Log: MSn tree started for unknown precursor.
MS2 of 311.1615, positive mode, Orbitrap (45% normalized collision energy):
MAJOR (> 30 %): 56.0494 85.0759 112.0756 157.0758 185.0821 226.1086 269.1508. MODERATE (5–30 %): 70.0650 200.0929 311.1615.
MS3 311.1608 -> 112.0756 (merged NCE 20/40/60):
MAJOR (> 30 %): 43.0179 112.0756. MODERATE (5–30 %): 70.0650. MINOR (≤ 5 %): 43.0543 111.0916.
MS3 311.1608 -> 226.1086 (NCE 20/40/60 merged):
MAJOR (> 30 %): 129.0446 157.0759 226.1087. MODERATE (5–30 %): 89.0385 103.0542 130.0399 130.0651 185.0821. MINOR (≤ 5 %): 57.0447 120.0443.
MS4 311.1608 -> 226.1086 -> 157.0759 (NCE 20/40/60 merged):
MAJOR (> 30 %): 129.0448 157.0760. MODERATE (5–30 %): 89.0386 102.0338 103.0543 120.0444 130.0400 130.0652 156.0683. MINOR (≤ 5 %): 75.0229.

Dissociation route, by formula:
C16H19N6O+ -(C10H9N5)-> C6H10NO+
C16H19N6O+ -(C4H7NO)-> C12H12N5+
adduct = [M+H]+
formula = C16H18N6O
smiles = CC(=O)N1CCN(c2nn3c(C)nnc3c3ccccc23)CC1
name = 1-(4-{3-methyl-[1,2,4]triazolo[3,4-a]phthalazin-6-yl}piperazin-1-yl)ethan-1-one
